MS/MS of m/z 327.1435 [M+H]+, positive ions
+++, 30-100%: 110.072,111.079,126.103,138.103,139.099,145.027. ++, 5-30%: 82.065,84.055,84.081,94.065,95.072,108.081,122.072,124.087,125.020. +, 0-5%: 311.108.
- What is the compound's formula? C15H17F3N4O
- Annotated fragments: 145.027 C7H4F3+; 138.103 C7H12N3+; 126.103 C6H12N3+; 124.087 C6H10N3+; 110.072 C5H8N3+
- Canonical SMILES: CC(C)c1nnc(CNC(=O)Cc2cc(F)c(F)cc2F)n1C
- MS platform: Bruker timsTOF Pro 2
- Which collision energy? 60 eV
- CCS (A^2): 173.5
